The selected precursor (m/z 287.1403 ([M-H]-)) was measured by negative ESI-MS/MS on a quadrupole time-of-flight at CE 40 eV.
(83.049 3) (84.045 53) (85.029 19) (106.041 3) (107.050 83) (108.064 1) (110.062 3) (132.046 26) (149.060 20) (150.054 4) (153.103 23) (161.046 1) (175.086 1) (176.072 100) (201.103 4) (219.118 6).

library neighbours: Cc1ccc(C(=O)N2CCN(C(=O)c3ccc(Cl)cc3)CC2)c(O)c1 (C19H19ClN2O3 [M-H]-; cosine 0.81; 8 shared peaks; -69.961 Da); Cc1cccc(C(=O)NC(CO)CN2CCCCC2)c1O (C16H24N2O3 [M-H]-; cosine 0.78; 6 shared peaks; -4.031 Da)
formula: C16H20N2O3
groups: amide, phenol, benzene ring, piperazine
smiles: Cc1ccc(O)c(C(=O)N2CCN(C(=O)C3CC3)CC2)c1
